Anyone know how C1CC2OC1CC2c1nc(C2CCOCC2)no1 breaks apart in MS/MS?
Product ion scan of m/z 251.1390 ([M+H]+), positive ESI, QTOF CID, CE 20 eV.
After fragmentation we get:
|m/z|RA [%]|
|:-:|:-:|
|251.1398|31|
|153.0667|6|
|127.0873|100|
|125.0605|9|
|124.0763|3|
|110.0607|15|
|109.0768|8|
|97.0654|12|
|83.0502|3|
|82.0664|3|
|81.0348|6|
|79.0554|12|
Collision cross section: 153.7
